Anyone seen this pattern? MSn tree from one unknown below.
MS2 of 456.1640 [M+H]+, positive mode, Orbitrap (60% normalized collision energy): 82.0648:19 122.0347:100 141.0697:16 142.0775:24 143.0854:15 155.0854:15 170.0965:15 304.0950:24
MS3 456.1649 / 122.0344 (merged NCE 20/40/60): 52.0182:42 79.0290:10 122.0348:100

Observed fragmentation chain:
C23H21F3N5O2+, minus C18H17F3N2O gives C5H4N3O+
Proposed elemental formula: C23H20F3N5O2. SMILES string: O=C(Nc1cccnn1)N1CCC(=Cc2cccc(Oc3ccc(C(F)(F)F)cn3)c2)CC1.
